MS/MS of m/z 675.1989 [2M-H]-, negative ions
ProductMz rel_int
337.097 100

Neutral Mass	338.1033
Formula	C16H19ClN2O4
Rdbe	8
Instrument	Bruker timsTOF Pro 2
Collision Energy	20 eV
Ccs	246.8
